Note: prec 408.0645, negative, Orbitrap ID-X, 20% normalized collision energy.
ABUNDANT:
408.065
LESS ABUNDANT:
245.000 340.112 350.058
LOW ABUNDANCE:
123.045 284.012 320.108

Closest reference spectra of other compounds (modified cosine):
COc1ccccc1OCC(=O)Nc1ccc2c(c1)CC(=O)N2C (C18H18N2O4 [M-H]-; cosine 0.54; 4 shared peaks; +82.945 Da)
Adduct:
[M-H]-
Uncharged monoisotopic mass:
409.0717
Formula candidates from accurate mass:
C22H16ClNO5 (+0.2 ppm), C22H12N5O2P (-2.7 ppm), C15H13ClF5N5O (-2.7 ppm), C11H19Cl2F2N5O5 (-3.3 ppm), C15H18ClF6NOS (+3.9 ppm); 109 CHNOPSFCl formulas within 5 ppm
Write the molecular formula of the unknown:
C22H16ClNO5
What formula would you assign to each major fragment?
350.058 C20H13ClNO3-
Please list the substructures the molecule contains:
amide, methoxy, benzene ring, aryl chloride
Top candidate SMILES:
COc1ccc(OCC(=O)Nc2ccc3c(=O)c4cccc(Cl)c4oc3c2)cc1
